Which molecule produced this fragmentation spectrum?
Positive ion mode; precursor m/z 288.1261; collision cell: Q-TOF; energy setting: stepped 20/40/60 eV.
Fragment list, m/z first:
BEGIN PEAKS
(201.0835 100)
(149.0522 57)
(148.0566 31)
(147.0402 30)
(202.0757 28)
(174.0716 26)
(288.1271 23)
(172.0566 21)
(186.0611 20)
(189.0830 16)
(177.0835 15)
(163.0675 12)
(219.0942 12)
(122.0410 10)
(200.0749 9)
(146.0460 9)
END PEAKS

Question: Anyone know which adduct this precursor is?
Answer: [M+H]+
Question: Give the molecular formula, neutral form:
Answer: C14H14FN5O
Question: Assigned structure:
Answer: N#Cc1cc(F)ccc1N1CCC(O)(Cn2ccnn2)C1
